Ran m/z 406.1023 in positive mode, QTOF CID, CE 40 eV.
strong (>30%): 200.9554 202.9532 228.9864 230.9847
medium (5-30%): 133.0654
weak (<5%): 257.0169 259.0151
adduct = [M+H]+
neutral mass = 405.0940
formula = C20H24BrNO3
fragments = 228.9864 C9H10BrO2+; 133.0654 C9H9O+
smiles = CCOc1cc(CNC2c3ccccc3CC2O)cc(Br)c1OCC
